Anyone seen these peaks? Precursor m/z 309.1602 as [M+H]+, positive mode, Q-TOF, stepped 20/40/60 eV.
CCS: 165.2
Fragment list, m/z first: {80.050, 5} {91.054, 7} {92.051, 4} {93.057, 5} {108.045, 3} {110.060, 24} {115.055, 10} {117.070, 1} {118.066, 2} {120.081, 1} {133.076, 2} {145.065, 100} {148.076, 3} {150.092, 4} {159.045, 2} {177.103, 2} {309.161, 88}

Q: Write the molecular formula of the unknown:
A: C19H20N2O2
Q: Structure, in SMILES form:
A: Cc1ccc2oc(CNC3CCOC3c3cccnc3)cc2c1
Q: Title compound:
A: (2R,3S)-N-[(5-methyl-1-benzofuran-2-yl)methyl]-2-(pyridin-3-yl)oxolan-3-amine
